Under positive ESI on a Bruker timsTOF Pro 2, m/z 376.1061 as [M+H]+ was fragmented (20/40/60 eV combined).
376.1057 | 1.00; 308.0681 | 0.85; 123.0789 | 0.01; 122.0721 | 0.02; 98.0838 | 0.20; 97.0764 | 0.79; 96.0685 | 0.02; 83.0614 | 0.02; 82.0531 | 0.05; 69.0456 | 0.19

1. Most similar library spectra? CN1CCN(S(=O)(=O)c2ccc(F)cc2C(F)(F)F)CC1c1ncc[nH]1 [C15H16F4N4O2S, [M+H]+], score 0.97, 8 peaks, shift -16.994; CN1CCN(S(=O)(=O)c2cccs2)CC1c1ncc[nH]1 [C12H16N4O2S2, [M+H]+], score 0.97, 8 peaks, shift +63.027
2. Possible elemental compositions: C19H14ClN7 (-2.9 ppm), C14H16F3N5O2S (+3.0 ppm), C21H20Cl2FN (+8.4 ppm), C14H19F5NO3P (-9.2 ppm); 127 CHNOPSFCl formulas within 10 ppm
3. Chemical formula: C14H16F3N5O2S
4. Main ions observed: 308.0681 C11H13F3N3O2S+, 98.0838 C5H10N2+, 97.0764 C5H9N2+, 82.0531 C4H6N2+, 69.0456 C3H5N2+
5. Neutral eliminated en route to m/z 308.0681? C3H4N2
6. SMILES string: CN1CCN(S(=O)(=O)c2ccc(C(F)(F)F)nc2)CC1c1ncc[nH]1
7. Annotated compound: 2-(1H-imidazol-2-yl)-1-methyl-4-{[6-(trifluoromethyl)pyridin-3-yl]sulfonyl}piperazine
